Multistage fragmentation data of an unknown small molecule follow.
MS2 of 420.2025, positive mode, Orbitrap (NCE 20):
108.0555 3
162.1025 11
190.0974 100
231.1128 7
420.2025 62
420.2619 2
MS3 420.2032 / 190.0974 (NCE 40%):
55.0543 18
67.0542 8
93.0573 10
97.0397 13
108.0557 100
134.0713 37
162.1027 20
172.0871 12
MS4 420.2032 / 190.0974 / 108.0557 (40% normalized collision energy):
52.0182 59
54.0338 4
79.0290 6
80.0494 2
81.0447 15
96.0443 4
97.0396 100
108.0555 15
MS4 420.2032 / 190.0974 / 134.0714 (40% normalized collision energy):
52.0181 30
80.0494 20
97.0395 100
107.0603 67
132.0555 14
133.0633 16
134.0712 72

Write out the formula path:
C23H26N5O3+, minus C13H14N2O2 gives C10H12N3O+, minus C5H6O gives C5H6N3+
C23H26N5O3+, minus C13H14N2O2 gives C10H12N3O+, minus C3H4O gives C7H8N3+
{"adduct": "[M+H]+", "formula": "C23H25N5O3", "smiles": "COc1cc(OC)cc(-c2cccc(NC(=O)C3CCN(c4cnccn4)CC3)n2)c1"}
